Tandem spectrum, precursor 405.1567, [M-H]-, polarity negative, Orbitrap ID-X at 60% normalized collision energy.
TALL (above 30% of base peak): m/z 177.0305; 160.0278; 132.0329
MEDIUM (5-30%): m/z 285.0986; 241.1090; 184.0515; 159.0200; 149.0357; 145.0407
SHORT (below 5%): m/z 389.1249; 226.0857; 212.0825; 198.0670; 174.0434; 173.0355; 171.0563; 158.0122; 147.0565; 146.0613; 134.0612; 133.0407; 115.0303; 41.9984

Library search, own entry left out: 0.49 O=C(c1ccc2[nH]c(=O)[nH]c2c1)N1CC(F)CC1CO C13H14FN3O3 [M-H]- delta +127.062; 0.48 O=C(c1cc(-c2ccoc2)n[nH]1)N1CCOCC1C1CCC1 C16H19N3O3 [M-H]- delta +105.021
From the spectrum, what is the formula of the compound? C22H22N4O4
Which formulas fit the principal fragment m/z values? 285.0986 C14H13N4O3-, 184.0515 C10H6N3O-, 160.0278 C8H4N2O2-, 145.0407 C8H5N2O-, 132.0329 C7H4N2O-
Canonical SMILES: COc1ccnc2[nH]cc(C(=O)C(=O)N3CCN(C(=O)c4ccccc4)CC3C)c12
